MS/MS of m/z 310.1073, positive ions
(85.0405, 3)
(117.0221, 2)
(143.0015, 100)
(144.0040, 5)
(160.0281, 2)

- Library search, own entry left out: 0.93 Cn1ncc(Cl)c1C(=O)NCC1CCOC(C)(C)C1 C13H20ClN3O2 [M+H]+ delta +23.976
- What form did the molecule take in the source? [M+H]+
- Formula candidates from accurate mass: C16H17F2NOS (+0.4 ppm), C13H16ClN5O2 (+2.5 ppm), C10H20Cl2F3N3 (+4.5 ppm), C7H18ClF2N5O4 (-4.9 ppm); 47 CHNOPSFCl formulas within 10 ppm
- Write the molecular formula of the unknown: C13H16ClN5O2
- Output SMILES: Cn1ncc(Cl)c1C(=O)NC1CCCC1Oc1cn[nH]c1
- Exam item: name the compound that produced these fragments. 4-chloro-1-methyl-N-[(1S,2R)-2-(1H-pyrazol-4-yloxy)cyclopentyl]-1H-pyrazole-5-carboxamide
- Which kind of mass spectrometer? Bruker timsTOF Pro 2
- Collision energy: 40 eV
- Collision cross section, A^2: 171.9
